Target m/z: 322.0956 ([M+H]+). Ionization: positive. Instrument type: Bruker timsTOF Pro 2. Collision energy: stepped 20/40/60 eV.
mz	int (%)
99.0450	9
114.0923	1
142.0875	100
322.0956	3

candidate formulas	C12H19NO7S (+0.3 ppm), C15H16ClN3O3 (+0.9 ppm), C13H18ClF2N3S (+1.6 ppm), C9H17F2NO9 (+3.7 ppm), C9H18ClF2N3O5 (-6.2 ppm); 67 CHNOPSFCl formulas within 10 ppm
formula	C15H16ClN3O3
smiles	O=C(O)C1CCCN(Cc2nc(-c3ccc(Cl)cc3)no2)C1
